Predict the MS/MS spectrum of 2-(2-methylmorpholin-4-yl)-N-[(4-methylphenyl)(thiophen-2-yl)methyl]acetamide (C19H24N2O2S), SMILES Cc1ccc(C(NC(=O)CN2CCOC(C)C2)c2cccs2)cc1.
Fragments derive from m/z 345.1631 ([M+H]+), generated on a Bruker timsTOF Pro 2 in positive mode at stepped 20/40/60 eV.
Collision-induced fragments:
+++ above 30% of base peak	187.058 [C12H11S+]
++ 5-30%	189.055,172.035 [C11H8S+],171.027 [C11H7S+],143.086
+ below 5%	154.078,153.070,128.062
CCS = 190.7
